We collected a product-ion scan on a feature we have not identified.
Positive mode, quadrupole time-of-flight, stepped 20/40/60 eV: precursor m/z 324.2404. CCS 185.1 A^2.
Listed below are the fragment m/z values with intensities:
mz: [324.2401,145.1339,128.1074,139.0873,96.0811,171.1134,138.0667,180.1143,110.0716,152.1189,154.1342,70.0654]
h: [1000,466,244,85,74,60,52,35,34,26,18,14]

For [M+H]+ the neutral molecule weighs 324.2404 - 1.0073 = 323.2331.
Searched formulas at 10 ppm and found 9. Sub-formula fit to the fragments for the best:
C13H30FN5O3 -0.4 ppm, 79%
C14H34N3O3P -2.0 ppm, 69%
C16H29N5O2 +3.1 ppm, 100%
C11H30ClN9 +5.7 ppm, 73%
C11H27F2N9 -8.1 ppm, 74%
Since C16H29N5O2 explains more fragment intensity than any rival, it was chosen (+3.1 ppm, RDBE 5).
Formulas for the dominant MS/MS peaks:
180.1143 C9H14N3O+, loss of C7H16N2O
171.1134 C8H15N2O2+, loss of C8H15N3
145.1339 C7H17N2O+, loss of C9H13N3O
139.0873 C7H11N2O+, loss of C9H19N3O
138.0667 C6H8N3O+, loss of C10H22N2O
128.1074 C7H14NO+, loss of C9H16N4O
96.0811 C6H10N+, loss of C10H20N4O2
Annotated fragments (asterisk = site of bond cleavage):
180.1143 *C(=O)Nc1c(C)nn(C(C)C)c1C
171.1134 *C(=O)NC1CCN(CCOC)C1
145.1339 *NC1CCN(CCOC)C1
139.0873 *CCN1CCC(NC(*)=O)C1
Identified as COCCN1CCC(NC(=O)Nc2c(C)nn(C(C)C)c2C)C1 (molecular formula C16H29N5O2).
